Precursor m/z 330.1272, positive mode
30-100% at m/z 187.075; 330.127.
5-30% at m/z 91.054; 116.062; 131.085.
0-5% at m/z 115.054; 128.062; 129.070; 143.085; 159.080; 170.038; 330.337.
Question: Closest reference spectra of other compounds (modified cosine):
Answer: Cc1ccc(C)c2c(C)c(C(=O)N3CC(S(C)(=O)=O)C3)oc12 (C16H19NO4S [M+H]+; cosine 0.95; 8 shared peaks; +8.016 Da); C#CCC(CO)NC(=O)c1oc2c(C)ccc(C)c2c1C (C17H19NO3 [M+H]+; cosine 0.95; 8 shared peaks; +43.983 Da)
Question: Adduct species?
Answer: [M+H]+
Question: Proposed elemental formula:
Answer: C17H19N3O2S
Question: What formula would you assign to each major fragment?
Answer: 187.075 C12H11O2+; 131.085 C10H11+; 116.062 C9H8+
Question: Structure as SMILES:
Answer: CCCc1nnc(NC(=O)c2oc3cc(C)c(C)cc3c2C)s1
Question: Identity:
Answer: 3,5,6-trimethyl-N-(5-propyl-1,3,4-thiadiazol-2-yl)-1-benzofuran-2-carboxamide
Question: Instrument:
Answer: Orbitrap ID-X
Question: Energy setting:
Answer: merged NCE 20/45/60
